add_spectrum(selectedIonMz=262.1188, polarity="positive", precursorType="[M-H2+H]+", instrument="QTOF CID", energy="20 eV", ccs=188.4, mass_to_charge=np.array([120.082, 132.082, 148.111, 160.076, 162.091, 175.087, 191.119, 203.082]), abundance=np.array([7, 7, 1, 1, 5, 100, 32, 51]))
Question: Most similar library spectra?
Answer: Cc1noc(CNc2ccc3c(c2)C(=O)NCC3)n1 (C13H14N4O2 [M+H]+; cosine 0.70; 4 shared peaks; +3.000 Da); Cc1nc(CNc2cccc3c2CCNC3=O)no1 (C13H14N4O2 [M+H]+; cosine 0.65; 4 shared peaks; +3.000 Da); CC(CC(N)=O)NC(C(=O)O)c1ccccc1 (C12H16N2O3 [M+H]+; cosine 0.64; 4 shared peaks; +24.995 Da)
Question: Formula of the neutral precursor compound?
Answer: C13H17N3O3
Question: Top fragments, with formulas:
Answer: 203.082 C11H11N2O2+, 175.087 C10H11N2O+, 132.082 C9H10N+
Question: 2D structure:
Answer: CC(NC(=O)c1ccc(N2CCCC2)nc1)C(=O)O
